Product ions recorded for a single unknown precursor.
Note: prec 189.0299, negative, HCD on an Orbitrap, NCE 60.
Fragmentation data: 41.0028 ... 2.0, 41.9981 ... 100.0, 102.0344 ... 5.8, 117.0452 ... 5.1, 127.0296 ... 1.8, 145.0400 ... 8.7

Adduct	[M-H]-
Precursor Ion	C9H5N2O3-
Diagnostic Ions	41.9981 = cyanate
Formula	C9H6N2O3
Groups	carboxylic acid; benzene ring
Smiles	O=C(O)c1n[nH]c(=O)c2ccccc12
